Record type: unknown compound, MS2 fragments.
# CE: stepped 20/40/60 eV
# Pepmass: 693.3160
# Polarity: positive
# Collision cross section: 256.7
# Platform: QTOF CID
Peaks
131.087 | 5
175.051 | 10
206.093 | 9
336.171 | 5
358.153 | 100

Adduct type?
[2M+Na]+
Give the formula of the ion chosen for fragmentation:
C40H42N6NaO4+
For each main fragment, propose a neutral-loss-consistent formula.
358.153 C20H21N3NaO2+, 206.093 C10H12N3O2+, 131.087 C10H11+
Fragment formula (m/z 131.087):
C10H11+
Elemental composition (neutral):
C20H21N3O2
How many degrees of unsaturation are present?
12
Translate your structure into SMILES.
O=C(Cn1ccc(C)c(C#N)c1=O)N(C)C1CCCc2ccccc21
